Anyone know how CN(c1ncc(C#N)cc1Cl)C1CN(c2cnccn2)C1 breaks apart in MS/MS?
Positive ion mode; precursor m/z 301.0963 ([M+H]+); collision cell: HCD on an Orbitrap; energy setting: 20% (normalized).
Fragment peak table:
96.0553;180 "C4H6N3+"
108.0554;35 "C5H6N3+"
109.0633;36 "C5H7N3+"
134.0711;764 "C7H8N3+"
135.0789;200 "C7H9N3+"
192.0325;60 "C9H7ClN3+"
206.0481;296 "C10H9ClN3+"
301.0968;999 "C14H14ClN6+"
